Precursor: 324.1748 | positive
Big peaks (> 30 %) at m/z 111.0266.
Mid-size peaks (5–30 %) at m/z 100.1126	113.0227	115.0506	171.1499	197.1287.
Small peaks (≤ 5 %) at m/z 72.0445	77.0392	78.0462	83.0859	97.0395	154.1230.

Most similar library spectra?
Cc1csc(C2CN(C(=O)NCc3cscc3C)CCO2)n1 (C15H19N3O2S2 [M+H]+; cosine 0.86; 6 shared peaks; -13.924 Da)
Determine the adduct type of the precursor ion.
[M+H]+
Formula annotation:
C16H25N3O2S
Fragment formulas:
197.1287 C10H17N2O2+, 171.1499 C9H19N2O+, 115.0506 C4H7N2O2+, 111.0266 C6H7S+, 100.1126 C6H14N+
Please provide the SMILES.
C1(NC(=O)CCNC(=O)NCc2ccc(C)s2)CCCCC1
Instrument:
Bruker timsTOF Pro 2
Energy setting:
40 eV
Collision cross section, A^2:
185.8
